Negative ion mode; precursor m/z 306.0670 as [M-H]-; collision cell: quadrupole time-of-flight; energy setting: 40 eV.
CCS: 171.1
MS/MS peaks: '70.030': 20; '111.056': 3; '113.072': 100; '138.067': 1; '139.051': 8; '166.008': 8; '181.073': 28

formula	C12H13N5O3S
smiles	c1ccc(-c2nnc(NC(=O)N3CCC(C(N)=O)C3)s2)o1
